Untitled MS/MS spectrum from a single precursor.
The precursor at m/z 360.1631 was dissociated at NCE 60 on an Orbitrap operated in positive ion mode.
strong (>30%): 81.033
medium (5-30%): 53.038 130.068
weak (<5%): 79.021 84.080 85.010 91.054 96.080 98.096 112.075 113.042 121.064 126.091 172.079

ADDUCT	[M+H]+
DIAGNOSTIC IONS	84.080 = tetrahydropyridinium (piperidine type)
FORMULA	C20H25NO3S
RDBE	9
SMILES	Cc1ccccc1OCC(=O)N1CCC(CSCc2ccco2)CC1
